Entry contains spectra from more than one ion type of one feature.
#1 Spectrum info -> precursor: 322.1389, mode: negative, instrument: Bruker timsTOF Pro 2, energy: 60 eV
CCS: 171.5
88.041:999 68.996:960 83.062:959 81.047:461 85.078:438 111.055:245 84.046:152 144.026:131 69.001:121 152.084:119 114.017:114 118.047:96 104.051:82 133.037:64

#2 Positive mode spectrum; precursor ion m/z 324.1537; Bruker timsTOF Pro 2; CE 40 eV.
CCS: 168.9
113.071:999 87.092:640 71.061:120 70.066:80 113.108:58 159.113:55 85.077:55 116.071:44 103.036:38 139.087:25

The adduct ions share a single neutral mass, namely 323.1462 from 322.1389 as [M-H]-, 323.1464 from 324.1537 as [M+H]+.
1. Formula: C13H20F3N3O3
2. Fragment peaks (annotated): from the [M-H]- precursor, 111.055 C5H7N2O-; 88.041 C3H6NO2-; 85.078 C4H9N2-; 83.062 C4H7N2-; 68.996 CF3-
3. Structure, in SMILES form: CC(O)C(=O)N1CCN(C(=O)NC(C2CC2)C(F)(F)F)CC1
